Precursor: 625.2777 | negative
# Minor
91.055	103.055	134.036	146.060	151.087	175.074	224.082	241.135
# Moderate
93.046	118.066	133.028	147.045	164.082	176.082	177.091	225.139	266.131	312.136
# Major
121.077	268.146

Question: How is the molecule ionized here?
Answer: [2M-H]-
Question: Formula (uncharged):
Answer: C17H19N3O3
Question: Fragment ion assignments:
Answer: 312.136 C17H18N3O3-; 268.146 C16H18N3O-; 266.131 C16H16N3O-; 176.082 C9H10N3O-; 121.077 C7H9N2-
Question: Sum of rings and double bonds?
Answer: 10
Question: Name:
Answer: 3-phenyl-2-{[4-(propan-2-yl)pyrimidin-5-yl]formamido}propanoic acid
Question: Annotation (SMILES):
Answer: c1ccccc1CC(NC(=O)c1cncnc1C(C)C)C(=O)O
Question: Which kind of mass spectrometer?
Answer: Bruker timsTOF Pro 2
Question: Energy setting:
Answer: 60 eV
Question: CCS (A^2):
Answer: 242.4
